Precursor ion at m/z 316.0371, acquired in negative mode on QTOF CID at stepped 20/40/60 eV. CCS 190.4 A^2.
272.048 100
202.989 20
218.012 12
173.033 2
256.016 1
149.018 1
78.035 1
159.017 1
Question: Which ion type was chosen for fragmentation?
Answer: [M-H]-
Question: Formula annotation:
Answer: C12H10F3N3O2S
Question: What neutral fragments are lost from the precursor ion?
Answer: CO2 (carbon dioxide) to 272.048
Question: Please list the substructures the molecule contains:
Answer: carboxylic acid, pyrazole, thiazole, trifluoromethyl
Question: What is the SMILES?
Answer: Cc1sc(C=Cc2cc(C(F)(F)F)nn2C)nc1C(=O)O
